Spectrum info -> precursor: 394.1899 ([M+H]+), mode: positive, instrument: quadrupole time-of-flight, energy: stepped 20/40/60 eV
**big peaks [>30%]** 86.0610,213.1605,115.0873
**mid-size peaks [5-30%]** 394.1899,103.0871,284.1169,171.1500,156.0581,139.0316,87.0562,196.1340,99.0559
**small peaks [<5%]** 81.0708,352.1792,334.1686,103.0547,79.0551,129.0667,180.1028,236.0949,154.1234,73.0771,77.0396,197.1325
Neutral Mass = 393.1819
Formula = C20H28ClN3O3
Fragments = 213.1605 C11H21N2O2+, 115.0873 C5H11N2O+, 86.0610 C4H8NO+
Rdbe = 8
Smiles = CC(=O)N1CCN(C(=O)NCCc2cccc(Cl)c2)CCC12CCOCC2
